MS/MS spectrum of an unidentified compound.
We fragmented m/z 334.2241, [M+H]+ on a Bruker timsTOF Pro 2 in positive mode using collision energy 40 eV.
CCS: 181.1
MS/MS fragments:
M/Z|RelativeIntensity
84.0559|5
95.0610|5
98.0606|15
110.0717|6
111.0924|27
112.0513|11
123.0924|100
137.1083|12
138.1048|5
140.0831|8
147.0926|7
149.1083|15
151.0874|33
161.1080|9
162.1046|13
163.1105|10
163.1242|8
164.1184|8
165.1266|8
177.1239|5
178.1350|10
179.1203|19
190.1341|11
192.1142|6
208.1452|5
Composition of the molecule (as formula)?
C17H27N5O2
Name:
(2R,3S)-N-{[5-(2-methylpropyl)-1,2,4-oxadiazol-3-yl]methyl}-2-(1,3,5-trimethyl-1H-pyrazol-4-yl)oxolan-3-amine
Resolved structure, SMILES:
C1CC(NCc2noc(CC(C)C)n2)C(c2c(C)nn(C)c2C)O1
